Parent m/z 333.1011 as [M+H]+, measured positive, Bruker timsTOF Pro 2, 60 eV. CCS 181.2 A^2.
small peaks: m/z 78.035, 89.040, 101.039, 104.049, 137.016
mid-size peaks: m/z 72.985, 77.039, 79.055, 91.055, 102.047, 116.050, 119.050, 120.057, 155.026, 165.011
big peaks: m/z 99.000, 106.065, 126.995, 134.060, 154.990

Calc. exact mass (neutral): 332.0928. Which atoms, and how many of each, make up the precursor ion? C17H18ClN2O3+. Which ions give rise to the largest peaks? 154.990 C7H4ClO2+; 134.060 C8H8NO+; 126.995 C6H4ClO+; 106.065 C7H8N+; 99.000 C5H4Cl+; 91.055 C7H7+; 79.055 C6H7+; 77.039 C6H5+. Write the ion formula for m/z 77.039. C6H5+. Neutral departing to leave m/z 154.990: C10H14N2O. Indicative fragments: 91.055 = benzyl/tropylium; 77.039 = phenyl. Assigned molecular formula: C17H17ClN2O3. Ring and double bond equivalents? 10. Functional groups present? amide; benzene ring; aryl chloride. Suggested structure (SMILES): CCOc1cc(Cl)ccc1C(=O)NCc1cccc(C(N)=O)c1.
